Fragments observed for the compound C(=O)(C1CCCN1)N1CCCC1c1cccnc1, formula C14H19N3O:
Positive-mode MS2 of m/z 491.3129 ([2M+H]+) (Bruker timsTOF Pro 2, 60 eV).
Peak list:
70.065 100 C4H8N+
80.049 6 C5H6N+
132.069 5 C8H8N2+
132.079 6 C9H10N+
136.088 5 C7H10N3+
149.107 77 C9H13N2+
177.100 6
246.162 7 C14H20N3O+
Ion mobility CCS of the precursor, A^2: 207.3
